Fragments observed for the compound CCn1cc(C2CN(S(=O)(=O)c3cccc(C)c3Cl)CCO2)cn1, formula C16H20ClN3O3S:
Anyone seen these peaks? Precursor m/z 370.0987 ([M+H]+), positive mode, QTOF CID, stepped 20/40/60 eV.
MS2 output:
81.0457 4; 84.0449 5; 95.0611 6; 97.0406 5; 97.0767 12; 107.0610 5; 109.0767 8; 121.0768 6; 123.0925 16; 125.0160 28; 125.0720 18; 139.0877 9; 150.1035 51; 172.9833 5; 180.1142 15; 181.1220 97; 188.9780 7; 232.0202 21; 274.0304 7; 370.0992 100
Collision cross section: 181.5
